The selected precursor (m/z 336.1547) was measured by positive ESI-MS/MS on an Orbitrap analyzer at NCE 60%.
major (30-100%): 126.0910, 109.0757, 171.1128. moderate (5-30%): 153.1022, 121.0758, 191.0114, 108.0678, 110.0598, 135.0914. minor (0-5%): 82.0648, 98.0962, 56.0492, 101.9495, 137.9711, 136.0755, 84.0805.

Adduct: [M+H]+
Candidate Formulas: C9H24ClF2N7S (+1.1 ppm), C14H23F2N3O2S (-1.4 ppm), C16H21N3O5 (-2.1 ppm), C8H23ClFN7O4 (-2.9 ppm), C16H27ClFNOS (-3.5 ppm); 19 CHNOPSFCl formulas within 5 ppm
Formula: C16H21N3O5
Precursor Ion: C16H22N3O5+
Fragments: 171.1128 C8H15N2O2+, 153.1022 C8H13N2O+, 135.0914 C8H11N2+, 126.0910 C7H12NO+, 121.0758 C7H9N2+, 110.0598 C6H8NO+, 109.0757 C6H9N2+, 108.0678 C6H8N2+
Smiles: C(=O)(Nc1ccc2c(c1)OCO2)C(C)N1CCCC(O)(C(N)=O)C1
